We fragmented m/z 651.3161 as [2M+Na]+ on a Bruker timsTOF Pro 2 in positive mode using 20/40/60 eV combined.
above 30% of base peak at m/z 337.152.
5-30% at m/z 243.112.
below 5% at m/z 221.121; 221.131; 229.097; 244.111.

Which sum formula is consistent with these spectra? C18H22N2O3
Identify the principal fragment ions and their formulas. 337.152 C18H22N2NaO3+
Rings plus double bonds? 9
Structure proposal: COc1c(C)cnc(CN(C)C(=O)COc2ccccc2)c1C
